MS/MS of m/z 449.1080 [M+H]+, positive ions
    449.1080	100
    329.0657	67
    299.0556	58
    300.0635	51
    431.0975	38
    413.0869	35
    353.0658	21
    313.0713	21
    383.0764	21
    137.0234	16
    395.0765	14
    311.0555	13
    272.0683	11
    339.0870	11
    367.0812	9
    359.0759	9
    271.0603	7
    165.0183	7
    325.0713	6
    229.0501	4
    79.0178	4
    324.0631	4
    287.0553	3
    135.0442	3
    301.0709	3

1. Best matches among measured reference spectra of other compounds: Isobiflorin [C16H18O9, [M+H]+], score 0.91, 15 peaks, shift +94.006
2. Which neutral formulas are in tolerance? C21H20O11 (+0.4 ppm), C15H25Cl2F2N4O3P (-0.5 ppm), C14H23ClF6N2O3S (-3.3 ppm), C20H23F3O4S2 (+3.9 ppm), C18H26ClN2O5PS (+4.2 ppm); 173 CHNOPSFCl formulas within 5 ppm
3. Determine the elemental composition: C21H20O11
4. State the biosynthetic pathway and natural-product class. Shikimates and Phenylpropanoids; Flavonoids; Flavones
5. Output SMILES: C1(c2c(O)cc(O)c3c(=O)cc(-c4ccc(O)c(O)c4)oc23)OC(CO)C(O)C(O)C1O
6. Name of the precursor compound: Orientin
7. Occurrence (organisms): Passiflora incarnata, Vitex polygama, Trollius chinensis, among others
8. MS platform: Orbitrap ID-X
9. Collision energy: NCE 20/30/60 merged
